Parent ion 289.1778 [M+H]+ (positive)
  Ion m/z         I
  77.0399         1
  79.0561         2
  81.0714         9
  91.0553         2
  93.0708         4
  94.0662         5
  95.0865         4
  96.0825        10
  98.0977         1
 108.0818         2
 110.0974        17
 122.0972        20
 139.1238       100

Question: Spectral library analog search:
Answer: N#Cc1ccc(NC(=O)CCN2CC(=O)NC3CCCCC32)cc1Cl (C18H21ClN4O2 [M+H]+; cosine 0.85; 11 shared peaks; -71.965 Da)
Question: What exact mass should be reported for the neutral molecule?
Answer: 288.1699
Question: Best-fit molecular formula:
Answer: C14H20N6O
Question: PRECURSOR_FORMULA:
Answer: C14H21N6O+
Question: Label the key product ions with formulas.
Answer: 139.1238 C8H15N2+, 122.0972 C8H12N+, 110.0974 C7H12N+, 96.0825 C6H10N+, 95.0865 C7H11+, 94.0662 C6H8N+, 93.0708 C7H9+, 81.0714 C6H9+
Question: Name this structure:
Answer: 3-({8-amino-6-azaspiro[3.4]octan-6-yl}methyl)-7-methyl-7H,8H-[1,2,4]triazolo[4,3-a]pyrazin-8-one
Question: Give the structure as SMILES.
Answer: Cn1ccn2c(CN3CC(N)C4(CCC4)C3)nnc2c1=O
Question: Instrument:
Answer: Bruker timsTOF Pro 2
Question: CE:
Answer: 40 eV
Question: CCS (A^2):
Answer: 170.0
